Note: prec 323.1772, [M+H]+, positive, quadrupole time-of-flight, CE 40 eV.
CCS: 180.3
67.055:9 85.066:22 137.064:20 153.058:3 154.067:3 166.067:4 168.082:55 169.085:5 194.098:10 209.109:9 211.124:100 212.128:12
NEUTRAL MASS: 322.1693
CANDIDATE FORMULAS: C17H23FN2O3 (+2.0 ppm), C16H28ClFO3 (-3.7 ppm), C20H22N2O2 (+5.6 ppm), C10H20F2N8O2 (+6.8 ppm), C25H22 (-6.9 ppm); 28 CHNOPSFCl formulas within 10 ppm
FORMULA: C17H23FN2O3
RDBE: 7
SMILES: O1CCCC(C(=O)N2CCN(c3ccc(F)c(OC)c3)CC2)C1
